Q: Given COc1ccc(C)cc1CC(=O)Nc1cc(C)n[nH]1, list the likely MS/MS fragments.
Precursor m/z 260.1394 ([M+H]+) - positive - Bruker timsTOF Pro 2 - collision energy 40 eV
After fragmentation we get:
ions = {77.040: 10, 79.056: 12, 81.046: 5, 98.072: 67, 103.055: 11, 105.071: 100, 107.086: 5, 135.081: 38}
